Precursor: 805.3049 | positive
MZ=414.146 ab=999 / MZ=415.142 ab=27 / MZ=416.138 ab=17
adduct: [2M+Na]+
neutral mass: 391.1566
formula: C19H25N3O4S
precursor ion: C38H50N6NaO8S2+
instrument: Bruker timsTOF Pro 2
collision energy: 20 eV
ccs: 289.3
